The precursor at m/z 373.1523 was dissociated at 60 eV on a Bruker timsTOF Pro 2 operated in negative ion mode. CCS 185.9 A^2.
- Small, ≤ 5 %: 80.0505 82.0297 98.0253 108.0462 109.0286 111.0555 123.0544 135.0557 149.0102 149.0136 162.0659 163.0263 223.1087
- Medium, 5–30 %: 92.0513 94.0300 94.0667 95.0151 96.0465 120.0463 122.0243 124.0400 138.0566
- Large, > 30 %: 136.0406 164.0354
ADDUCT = [M-H]-
FORMULA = C18H22N4O5
SMILES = Cc1cc(O)cc(=O)n1CC(=O)N1CCOC(C)C1c1nc(C2CC2)no1
